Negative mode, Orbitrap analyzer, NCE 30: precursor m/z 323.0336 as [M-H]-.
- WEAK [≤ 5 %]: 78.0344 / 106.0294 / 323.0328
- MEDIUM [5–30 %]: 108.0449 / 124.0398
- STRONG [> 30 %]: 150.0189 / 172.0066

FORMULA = C13H12N2O6S
FRAGMENTS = 172.0066 C6H6NO3S-, 150.0189 C7H4NO3-, 124.0398 C6H6NO2-, 108.0449 C6H6NO-
SMILES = COc1cncc(S(=O)(=O)Nc2ccc(C(=O)O)cc2O)c1
